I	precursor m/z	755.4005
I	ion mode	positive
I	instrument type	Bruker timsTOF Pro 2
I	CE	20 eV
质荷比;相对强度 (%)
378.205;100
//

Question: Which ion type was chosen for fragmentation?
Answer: [2M+H]+
Question: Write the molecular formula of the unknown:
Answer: C20H23N7O
Question: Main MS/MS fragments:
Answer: 378.205 C20H24N7O+
